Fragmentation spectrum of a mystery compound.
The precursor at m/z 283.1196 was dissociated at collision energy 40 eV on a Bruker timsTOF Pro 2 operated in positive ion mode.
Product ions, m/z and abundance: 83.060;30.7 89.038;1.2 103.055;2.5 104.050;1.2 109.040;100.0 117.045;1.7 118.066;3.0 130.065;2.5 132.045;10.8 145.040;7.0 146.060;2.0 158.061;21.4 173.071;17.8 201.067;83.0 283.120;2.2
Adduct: [M+H]+
Neutral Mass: 282.1117
Precursor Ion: C15H15N4O2+
Fragments: 201.067 C11H9N2O2+; 173.071 C10H9N2O+; 158.061 C10H8NO+; 109.040 C5H5N2O+; 83.060 C4H7N2+
Formula: C15H14N4O2
Rdbe: 11
Groups: amide; benzene ring; pyrazole
Smiles: c1cc(C(=O)Nc2cccc(-c3nc(C)co3)c2)n(C)n1
